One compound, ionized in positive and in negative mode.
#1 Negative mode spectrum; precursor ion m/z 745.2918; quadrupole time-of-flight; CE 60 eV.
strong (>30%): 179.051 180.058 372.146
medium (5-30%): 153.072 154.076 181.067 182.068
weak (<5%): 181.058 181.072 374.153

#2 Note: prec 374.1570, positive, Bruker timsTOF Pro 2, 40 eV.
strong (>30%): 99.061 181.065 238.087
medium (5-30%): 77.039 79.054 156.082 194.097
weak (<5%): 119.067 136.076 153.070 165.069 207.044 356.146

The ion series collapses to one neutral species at 373.1495 from 745.2918 as [2M-H]-; 373.1497 from 374.1570 as [M+H]+.
1. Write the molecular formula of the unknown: C21H21F2NO3
2. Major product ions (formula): from the [M+H]+ precursor, 194.097 C14H12N+, 181.065 C13H9O+, 156.082 C8H11FNO+, 99.061 C6H8F+, 79.054 C6H7+
3. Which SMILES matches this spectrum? CN(C(=O)c1ccccc1-c1ccccc1C(=O)O)C1CCC(F)(F)CC1
